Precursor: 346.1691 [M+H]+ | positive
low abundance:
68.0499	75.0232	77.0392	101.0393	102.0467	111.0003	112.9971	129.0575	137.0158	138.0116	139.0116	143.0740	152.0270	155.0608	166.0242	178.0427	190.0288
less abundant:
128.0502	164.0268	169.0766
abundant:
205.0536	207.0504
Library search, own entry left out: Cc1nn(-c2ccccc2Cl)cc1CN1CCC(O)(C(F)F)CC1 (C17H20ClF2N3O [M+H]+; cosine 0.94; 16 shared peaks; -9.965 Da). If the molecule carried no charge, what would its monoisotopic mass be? 345.1608. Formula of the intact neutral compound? C19H24ClN3O. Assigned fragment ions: 205.0536 C11H10ClN2+; 169.0766 C11H9N2+; 111.0003 C6H4Cl+. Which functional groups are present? alcohol; secondary amine; benzene ring; pyrazole; aryl chloride. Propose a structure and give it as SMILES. Cc1nn(-c2ccccc2Cl)cc1CNCC(O)(C1CC1)C1CC1. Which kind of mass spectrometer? Bruker timsTOF Pro 2. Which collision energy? 20/40/60 eV combined. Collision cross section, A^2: 186.5.
